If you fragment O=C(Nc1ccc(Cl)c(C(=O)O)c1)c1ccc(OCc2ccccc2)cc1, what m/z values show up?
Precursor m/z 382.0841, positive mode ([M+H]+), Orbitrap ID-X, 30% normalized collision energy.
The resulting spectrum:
    91.0540(100)
    211.0755(18)
    364.0732(17)
    121.0282(5)
